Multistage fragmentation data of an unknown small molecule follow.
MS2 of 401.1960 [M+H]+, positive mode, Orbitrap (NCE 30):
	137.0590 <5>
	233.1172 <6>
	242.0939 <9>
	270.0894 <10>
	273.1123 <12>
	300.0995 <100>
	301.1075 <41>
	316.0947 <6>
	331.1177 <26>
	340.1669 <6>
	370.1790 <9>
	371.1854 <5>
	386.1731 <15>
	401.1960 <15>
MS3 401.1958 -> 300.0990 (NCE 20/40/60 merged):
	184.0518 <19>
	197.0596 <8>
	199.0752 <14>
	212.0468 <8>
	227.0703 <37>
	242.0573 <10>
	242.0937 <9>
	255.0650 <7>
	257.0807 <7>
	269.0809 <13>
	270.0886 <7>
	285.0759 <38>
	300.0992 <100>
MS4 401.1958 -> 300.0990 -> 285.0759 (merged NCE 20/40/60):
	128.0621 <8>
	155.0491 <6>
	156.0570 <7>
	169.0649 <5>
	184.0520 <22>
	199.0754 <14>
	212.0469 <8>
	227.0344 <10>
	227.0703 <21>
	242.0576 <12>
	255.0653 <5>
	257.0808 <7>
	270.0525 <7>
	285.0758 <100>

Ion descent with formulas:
C23H29O6+ -(C6H13O)-> C17H16O5+ -(CH3)-> C16H13O5+
Question: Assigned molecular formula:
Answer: C23H28O6
Question: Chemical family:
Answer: Phenylpropanoids and polyketides > Tannins > Hydrolyzable tannins
Question: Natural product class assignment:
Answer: Shikimates and Phenylpropanoids > Lignans > Dibenzocyclooctadienes lignans
Question: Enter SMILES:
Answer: COc1cc2c(c(OC)c1OC)-c1c(cc3c(c1OC)OCO3)CC(C)C(C)C2
Question: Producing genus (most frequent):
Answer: Schisandra
